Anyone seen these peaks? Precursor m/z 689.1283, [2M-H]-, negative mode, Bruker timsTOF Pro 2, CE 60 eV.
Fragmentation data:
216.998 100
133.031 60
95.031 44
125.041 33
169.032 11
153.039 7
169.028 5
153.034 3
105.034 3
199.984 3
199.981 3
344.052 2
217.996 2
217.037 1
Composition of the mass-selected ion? C28H31F2N2O12S2-
Molecular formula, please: C14H16FNO6S
Candidate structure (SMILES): COC(=O)c1c(F)cccc1S(=O)(=O)N1CCCC1(C)C(=O)O
